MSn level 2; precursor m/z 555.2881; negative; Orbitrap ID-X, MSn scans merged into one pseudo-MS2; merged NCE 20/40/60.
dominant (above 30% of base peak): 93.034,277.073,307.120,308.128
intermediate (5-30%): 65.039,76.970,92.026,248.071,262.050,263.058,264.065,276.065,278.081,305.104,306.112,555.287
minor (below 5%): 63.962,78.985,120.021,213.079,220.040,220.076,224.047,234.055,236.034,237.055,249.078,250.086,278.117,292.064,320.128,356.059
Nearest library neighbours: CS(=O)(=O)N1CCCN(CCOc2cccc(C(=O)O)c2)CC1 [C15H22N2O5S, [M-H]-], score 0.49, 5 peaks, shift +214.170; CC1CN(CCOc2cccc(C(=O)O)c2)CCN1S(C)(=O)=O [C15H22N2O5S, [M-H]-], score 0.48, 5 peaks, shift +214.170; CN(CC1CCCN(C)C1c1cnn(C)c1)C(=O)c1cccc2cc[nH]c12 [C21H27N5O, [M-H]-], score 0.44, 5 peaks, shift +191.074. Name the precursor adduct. [M-H]-. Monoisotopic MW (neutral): 556.2971. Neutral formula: C31H44N2O5S. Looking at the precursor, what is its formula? C31H43N2O5S-. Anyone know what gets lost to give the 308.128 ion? C12H25NO2S. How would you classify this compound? Carbonyl compounds. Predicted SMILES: CCCCc1oc2ccc(NS(C)(=O)=O)cc2c1C(=O)c1ccc(OCCCN(CCCC)CCCC)cc1. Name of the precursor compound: Dronedarone.
